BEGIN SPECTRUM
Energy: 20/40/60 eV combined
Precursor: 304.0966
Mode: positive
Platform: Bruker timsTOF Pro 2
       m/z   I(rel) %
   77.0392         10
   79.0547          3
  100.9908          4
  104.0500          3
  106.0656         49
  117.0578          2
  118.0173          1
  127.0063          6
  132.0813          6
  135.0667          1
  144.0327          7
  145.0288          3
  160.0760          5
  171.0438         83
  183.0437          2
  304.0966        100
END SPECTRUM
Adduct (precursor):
[M+H]+
What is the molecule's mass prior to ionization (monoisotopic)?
303.0887
Formula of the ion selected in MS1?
C14H15ClN5O+
Exercise: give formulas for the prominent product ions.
171.0438 C6H8ClN4+, 160.0760 C10H10NO+, 132.0813 C9H10N+, 106.0656 C7H8N+, 77.0392 C6H5+
Write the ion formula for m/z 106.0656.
C7H8N+
m/z 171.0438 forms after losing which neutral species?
C8H7NO
Is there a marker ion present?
77.0392 = phenyl
Write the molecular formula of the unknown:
C14H14ClN5O
From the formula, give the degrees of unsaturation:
10
Substructure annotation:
lactam; aniline nitrogen; benzene ring; pyrimidine; aryl chloride
What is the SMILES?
Nc1ncnc(NC2CCN(c3ccccc3)C2=O)c1Cl
